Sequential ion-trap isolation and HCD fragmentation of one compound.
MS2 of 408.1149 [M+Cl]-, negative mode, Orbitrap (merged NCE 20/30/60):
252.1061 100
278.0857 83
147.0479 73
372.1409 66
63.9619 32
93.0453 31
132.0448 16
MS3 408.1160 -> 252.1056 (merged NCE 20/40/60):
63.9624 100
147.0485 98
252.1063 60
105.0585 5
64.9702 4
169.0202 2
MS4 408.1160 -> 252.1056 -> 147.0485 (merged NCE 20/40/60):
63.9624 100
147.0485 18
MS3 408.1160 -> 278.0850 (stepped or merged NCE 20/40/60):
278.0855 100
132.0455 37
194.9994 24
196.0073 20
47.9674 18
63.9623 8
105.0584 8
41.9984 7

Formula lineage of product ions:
C19H23ClN3O3S- -(C6H5ClN2O)-> C13H18NO2S- -(C7H7N)-> C6H11O2S-
C19H23ClN3O3S- -(C5H7ClN2)-> C14H16NO3S-
1. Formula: C19H23N3O3S
2. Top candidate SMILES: O=C(Nc1cccnc1)Nc1cccc(CS(=O)(=O)C2CCCCC2)c1
